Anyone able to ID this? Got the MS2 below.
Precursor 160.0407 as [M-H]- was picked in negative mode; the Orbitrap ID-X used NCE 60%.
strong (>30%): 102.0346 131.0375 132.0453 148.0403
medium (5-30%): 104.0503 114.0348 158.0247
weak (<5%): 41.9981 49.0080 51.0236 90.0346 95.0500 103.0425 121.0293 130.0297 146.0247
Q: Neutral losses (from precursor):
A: CO (carbon monoxide) to 132.0453
Q: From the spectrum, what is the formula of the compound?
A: C9H7NO2
Q: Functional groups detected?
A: aldehyde; phenol; benzene ring; indole
Q: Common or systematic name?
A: 4-hydroxy-1H-indole-3-carbaldehyde
Q: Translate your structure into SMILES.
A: O=Cc1c[nH]c2cccc(O)c12
Q: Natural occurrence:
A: Arabidopsis thaliana
